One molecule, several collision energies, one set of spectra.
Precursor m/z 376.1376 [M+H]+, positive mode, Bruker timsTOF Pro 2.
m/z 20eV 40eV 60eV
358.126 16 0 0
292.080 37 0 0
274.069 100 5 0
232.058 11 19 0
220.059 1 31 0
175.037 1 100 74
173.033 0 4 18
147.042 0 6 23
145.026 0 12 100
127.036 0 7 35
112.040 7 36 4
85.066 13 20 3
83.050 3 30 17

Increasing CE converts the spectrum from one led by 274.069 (C12H11F3NO3+) to one led by 145.026 (C7H4F3+).
FORMULA	C17H20F3NO5
NAME	3-[N-(oxan-4-yl)-2-[3-(trifluoromethyl)phenoxy]acetamido]propanoic acid
SMILES	O=C(O)CCN(C(=O)COc1cccc(C(F)(F)F)c1)C1CCOCC1
